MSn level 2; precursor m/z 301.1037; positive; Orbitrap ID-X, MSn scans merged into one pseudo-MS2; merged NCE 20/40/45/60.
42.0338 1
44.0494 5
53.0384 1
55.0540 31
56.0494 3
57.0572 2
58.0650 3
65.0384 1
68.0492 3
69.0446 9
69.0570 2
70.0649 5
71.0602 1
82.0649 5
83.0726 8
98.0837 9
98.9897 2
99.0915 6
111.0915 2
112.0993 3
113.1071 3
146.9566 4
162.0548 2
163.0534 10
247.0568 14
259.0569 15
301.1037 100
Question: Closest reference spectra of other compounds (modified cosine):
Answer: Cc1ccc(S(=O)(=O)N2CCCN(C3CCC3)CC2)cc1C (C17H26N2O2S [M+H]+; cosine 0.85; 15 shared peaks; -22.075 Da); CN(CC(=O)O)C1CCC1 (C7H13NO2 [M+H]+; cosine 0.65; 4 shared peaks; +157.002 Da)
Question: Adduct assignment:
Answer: [M+H]+
Question: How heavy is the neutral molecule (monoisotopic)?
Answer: 300.0966
Question: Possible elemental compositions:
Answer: C13H20N2O2S2 (-0.7 ppm), C13H12N6O3 (-2.2 ppm), C12H16N2O7 (+2.2 ppm), C21H16S (-2.8 ppm), C10H21O8P (-3.3 ppm); 24 CHNOPSFCl formulas within 5 ppm
Question: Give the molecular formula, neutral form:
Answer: C13H20N2O2S2
Question: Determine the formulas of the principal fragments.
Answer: 259.0569 C10H15N2O2S2+; 247.0568 C9H15N2O2S2+; 163.0534 C5H11N2O2S+; 98.0837 C5H10N2+; 55.0540 C4H7+
Question: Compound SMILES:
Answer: O=S(=O)(c1cccs1)N1CCCN(C2CCC2)CC1
